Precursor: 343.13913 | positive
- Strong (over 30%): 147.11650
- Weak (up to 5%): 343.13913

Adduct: [M+H]+
Neutral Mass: 342.1314
Formula: C18H19FN4S
Precursor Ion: C18H20FN4S+
Fragments: 147.11650 C11H15+
Smiles: CC(C)(C)c1ccc(CSc2nnnn2-c2ccccc2F)cc1
Instrument: Orbitrap ID-X
Collision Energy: NCE 15
